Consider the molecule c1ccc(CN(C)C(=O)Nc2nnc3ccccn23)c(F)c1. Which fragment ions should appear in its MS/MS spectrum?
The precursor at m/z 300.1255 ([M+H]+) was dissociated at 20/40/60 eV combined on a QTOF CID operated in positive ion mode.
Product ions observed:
strong (>30%): 161.047 109.046
medium (5-30%): 300.127 93.046 140.088
weak (<5%): 83.030
CCS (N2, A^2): 167.9
